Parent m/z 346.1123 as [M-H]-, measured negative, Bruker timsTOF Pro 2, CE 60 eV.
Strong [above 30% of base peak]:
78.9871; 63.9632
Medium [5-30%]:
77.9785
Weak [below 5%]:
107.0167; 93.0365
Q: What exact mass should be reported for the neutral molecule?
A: 347.1191
Q: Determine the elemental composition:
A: C18H21NO4S
Q: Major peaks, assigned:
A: 78.9871 CH3O2S-, 77.9785 CH2O2S-, 63.9632 O2S-
Q: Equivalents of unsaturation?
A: 9
Q: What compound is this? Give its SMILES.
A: CCS(=O)(=O)CC(=O)NC(C)c1ccc(Oc2ccccc2)cc1
Q: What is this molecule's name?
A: 2-(ethanesulfonyl)-N-[1-(4-phenoxyphenyl)ethyl]acetamide
